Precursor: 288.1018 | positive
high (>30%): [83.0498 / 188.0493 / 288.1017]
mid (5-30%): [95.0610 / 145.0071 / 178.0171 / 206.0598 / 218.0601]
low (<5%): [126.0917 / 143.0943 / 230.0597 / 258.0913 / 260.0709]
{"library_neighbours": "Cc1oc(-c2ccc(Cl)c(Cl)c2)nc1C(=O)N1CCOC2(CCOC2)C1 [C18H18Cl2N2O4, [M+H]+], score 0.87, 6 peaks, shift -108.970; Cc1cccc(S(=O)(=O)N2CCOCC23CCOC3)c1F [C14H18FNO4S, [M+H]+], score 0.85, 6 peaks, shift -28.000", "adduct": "[M+H]+", "formula": "C11H17N3O4S", "smiles": "Cn1nccc1S(=O)(=O)N1CCOCC12CCOC2", "instrument": "Bruker timsTOF Pro 2", "collision_energy": "20 eV", "ccs": "158.6"}
